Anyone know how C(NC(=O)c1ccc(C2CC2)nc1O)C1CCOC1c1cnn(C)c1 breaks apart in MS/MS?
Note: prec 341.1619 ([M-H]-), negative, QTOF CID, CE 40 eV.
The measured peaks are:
data = [(341.1630, 100), (134.0609, 92), (177.0669, 8), (132.0446, 7), (160.0399, 5), (159.0557, 3), (92.0140, 3), (66.0352, 2)]
CCS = 183.7
